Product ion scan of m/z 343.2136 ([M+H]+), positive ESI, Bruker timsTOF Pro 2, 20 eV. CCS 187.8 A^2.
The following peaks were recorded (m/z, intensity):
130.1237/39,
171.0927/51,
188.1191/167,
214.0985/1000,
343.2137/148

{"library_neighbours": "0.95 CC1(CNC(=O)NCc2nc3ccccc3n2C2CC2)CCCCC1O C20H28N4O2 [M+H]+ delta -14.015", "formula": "C19H26N4O2", "smiles": "COCC1(CNC(=O)NCc2nc3ccccc3n2C2CC2)CCC1"}
